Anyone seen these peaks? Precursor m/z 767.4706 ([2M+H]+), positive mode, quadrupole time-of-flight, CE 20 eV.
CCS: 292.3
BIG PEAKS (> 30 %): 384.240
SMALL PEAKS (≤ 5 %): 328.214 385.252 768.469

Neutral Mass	383.2321
Formula	C21H29N5O2
Fragments	384.240 C21H30N5O2+
Smiles	COc1ccccc1CC1CCN(C(=O)c2cn(C3CCNCC3)nn2)CC1
